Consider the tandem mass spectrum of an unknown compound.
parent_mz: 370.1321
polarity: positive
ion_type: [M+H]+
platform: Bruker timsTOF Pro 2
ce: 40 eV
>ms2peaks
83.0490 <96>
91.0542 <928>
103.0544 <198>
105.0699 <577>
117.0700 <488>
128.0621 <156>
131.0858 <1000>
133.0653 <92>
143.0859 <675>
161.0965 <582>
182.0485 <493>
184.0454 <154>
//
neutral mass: 369.1244
precursor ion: C20H21ClN3O2+
formula: C20H20ClN3O2
rdbe: 12
smiles: Cn1c(NC(=O)C2(c3ccccc3)CCOCC2)nc2cc(Cl)ccc21
